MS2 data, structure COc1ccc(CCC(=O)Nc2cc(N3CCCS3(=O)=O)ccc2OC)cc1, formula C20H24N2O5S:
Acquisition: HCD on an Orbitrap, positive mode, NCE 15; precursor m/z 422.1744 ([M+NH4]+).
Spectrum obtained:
big peaks, >30% at m/z 405.1476 [C20H25N2O5S+] / 243.0797 [C10H15N2O3S+].
mid-size peaks, 5-30% at m/z 313.1547 [C18H21N2O3+].
small peaks, <5% at m/z 231.1860 / 121.0649 [C8H9O+] / 383.1284.
